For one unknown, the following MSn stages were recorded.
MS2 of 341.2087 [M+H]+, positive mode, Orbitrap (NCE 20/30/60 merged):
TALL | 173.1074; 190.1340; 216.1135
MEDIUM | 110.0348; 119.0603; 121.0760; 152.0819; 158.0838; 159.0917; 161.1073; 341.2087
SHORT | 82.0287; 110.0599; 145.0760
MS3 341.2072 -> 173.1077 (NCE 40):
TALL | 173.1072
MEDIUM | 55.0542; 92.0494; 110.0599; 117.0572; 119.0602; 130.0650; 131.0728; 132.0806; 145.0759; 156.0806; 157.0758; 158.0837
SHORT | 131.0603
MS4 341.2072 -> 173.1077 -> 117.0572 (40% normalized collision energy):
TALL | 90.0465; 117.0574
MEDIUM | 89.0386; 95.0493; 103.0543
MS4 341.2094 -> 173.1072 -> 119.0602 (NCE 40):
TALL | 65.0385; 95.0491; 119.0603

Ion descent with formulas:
C18H25N6O+ -(C7H12N4O)-> C11H13N2+ -(C3H6N)-> C8H7N+
C18H25N6O+ -(C7H12N4O)-> C11H13N2+ -(C4H6)-> C7H7N2+
Molecular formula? C18H24N6O
Please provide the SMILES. C(=O)(Nc1cnn(C(C)C)c1)N1Cc2ncccc2N2CCCC2C1
